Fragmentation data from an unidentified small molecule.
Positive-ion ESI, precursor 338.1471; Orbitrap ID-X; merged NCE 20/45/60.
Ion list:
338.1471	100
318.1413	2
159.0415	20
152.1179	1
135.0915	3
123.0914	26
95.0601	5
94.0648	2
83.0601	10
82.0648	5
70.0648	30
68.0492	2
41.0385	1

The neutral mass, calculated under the [M+H]+ assumption, is 338.1471 - 1.0073 = 337.1398 Da.
formula_candidates=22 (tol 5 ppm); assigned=C17H18F3N3O; error=-1.1 ppm; rdbe=9
Assign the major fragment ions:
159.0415 C8H6F3+, loss of C9H13N3O
123.0914 C7H11N2+, loss of C10H8F3NO
95.0601 C5H7N2+, loss of C12H12F3NO
83.0601 C4H7N2+, loss of C13H12F3NO
82.0648 C5H8N+, loss of C12H11F3N2O
70.0648 C4H8N+, loss of C13H11F3N2O
Substructure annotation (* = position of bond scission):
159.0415 *Cc1cccc(C(F)(F)F)c1
95.0601 *Cn1ccnc1C
83.0601 *n1ccnc1C
70.0648 *CC1CN(*)C1
Taken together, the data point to n1(CC2CN(C(=O)Cc3cccc(C(F)(F)F)c3)C2)ccnc1C (C17H18F3N3O).
